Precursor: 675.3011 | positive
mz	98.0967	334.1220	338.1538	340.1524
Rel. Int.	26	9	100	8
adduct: [2M+H]+
formula: C16H23N3O3S
fragments: 98.0967 C6H12N+
groups: sulfonamide; urea; benzene ring; pyrrolidine
smiles: CCNS(=O)(=O)c1cccc(CNC(=O)N2CC3CCC3C2)c1
instrument: Bruker timsTOF Pro 2
collision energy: 40 eV
ccs: 245.0
